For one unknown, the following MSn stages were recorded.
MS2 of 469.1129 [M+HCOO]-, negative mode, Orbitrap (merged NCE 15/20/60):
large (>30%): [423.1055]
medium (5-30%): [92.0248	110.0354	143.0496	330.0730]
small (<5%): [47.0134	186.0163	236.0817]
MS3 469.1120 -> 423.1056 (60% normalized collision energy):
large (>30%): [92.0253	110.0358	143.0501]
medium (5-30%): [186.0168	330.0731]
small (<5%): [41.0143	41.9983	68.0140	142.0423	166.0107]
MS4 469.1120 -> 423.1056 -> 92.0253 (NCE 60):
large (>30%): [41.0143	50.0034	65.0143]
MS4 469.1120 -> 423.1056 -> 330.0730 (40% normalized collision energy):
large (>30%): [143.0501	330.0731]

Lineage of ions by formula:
C23H16F3N4O4- -(CH2O2)-> C22H14F3N4O2- -(C18H12F3NO2)-> C4H2N3-
{"formula": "C22H15F3N4O2", "smiles": "Nc1nccc(Oc2ccc3c(C(=O)Nc4cccc(C(F)(F)F)c4)cccc3c2)n1"}
